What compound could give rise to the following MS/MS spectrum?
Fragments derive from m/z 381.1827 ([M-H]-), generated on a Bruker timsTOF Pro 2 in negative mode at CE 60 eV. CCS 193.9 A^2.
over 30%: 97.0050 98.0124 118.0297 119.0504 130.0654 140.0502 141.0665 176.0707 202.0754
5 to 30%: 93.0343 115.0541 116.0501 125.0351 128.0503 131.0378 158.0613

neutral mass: 382.1893
precursor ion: C22H25N2O4-
fragments: 202.0754 C11H10N2O2-; 176.0707 C10H10NO2-; 158.0613 C10H8NO-; 141.0665 C6H9N2O2-; 140.0502 C10H6N-; 130.0654 C9H8N-; 119.0504 C8H7O-; 118.0297 C7H4NO-
formula: C22H26N2O4
rdbe: 11
groups: amide, alcohol, methoxy, benzene ring
smiles: COc1ccccc1C(=O)NC(C(=O)NC1c2ccccc2CC1O)C(C)C
name: N-(2-hydroxy-2,3-dihydro-1H-inden-1-yl)-2-[(2-methoxyphenyl)formamido]-3-methylbutanamide
